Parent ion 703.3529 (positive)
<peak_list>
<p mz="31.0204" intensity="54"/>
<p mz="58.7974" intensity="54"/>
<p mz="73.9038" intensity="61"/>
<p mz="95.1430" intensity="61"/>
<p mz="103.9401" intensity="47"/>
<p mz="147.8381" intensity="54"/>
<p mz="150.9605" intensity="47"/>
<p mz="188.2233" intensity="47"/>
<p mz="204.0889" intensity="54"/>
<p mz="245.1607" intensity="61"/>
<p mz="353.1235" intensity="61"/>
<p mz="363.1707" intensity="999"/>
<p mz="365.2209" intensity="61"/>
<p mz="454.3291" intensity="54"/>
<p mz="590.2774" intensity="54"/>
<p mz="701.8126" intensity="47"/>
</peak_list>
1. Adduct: [2M+Na]+
2. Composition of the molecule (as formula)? C17H28N2O3S
3. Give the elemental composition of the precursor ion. C34H56N4NaO6S2+
4. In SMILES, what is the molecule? Cc1ccc(S(=O)(=O)NCC2CN(CC(C)C)CCO2)cc1C
5. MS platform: Bruker timsTOF Pro 2
6. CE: 40 eV
7. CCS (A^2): 281.8
